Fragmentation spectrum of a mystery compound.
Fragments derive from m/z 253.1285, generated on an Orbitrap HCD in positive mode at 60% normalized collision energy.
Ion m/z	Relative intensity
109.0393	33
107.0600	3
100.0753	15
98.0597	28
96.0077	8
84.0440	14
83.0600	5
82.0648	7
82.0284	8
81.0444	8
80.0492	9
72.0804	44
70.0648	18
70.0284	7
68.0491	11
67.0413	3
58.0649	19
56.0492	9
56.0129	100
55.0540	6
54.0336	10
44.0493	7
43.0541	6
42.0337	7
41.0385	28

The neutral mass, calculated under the [M+H]+ assumption, is 253.1285 - 1.0073 = 252.1212 Da.
Candidate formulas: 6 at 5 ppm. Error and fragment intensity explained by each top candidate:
C6H17ClN8O -0.6 ppm, 85%
C10H20O7 +1.3 ppm, 10%
C11H19ClF2N2 +2.9 ppm, 43%
C9H18F2N4S -3.2 ppm, 48%
C11H16N4O3 -4.0 ppm, 100%
We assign C11H16N4O3, which fits the MS/MS peaks best (-4.0 ppm; RDBE = 6).
Main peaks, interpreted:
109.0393 C5H5N2O+, loss of C6H12N2O2
100.0753 C5H10NO+, loss of C6H7N3O2; methylene-morpholinium
98.0597 C5H8NO+, loss of C6H9N3O2
84.0440 C4H6NO+, loss of C7H11N3O2
72.0804 C4H10N+, loss of C7H7N3O3
70.0648 C4H8N+, loss of C7H9N3O3
58.0649 C3H8N+, loss of C8H9N3O3
56.0129 C2H2NO+, loss of C9H15N3O2
41.0385 C3H5+, loss of C8H12N4O3
Q: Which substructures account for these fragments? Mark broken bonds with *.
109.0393 *c1nc(C2CC2)no1
100.0753 *C1CN(*)CC(C)O1
98.0597 *C1CN(*)CC(C)O1
This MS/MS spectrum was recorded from C1(c2nc(C3CC3)no2)CN(C(N)=O)CC(C)O1, which has the formula C11H16N4O3.
